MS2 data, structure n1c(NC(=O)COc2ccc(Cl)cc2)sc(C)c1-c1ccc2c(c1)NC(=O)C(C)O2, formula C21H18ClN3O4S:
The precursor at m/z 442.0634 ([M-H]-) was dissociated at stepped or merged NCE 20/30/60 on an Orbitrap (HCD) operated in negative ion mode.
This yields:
<mass_to_charge>126.9947 442.0614 275.0482 151.0057 384.0563 314.0591 286.0644 274.0645 57.9750 255.0761 258.0688 209.0113 247.0532</mass_to_charge>
<rel>999 323 231 221 193 147 76 53 43 32 31 28 20</rel>
<label>"" "C21H17ClN3O4S-" "" "" "C19H15ClN3O2S-" "" "" "" "" "" "" "" ""</label>
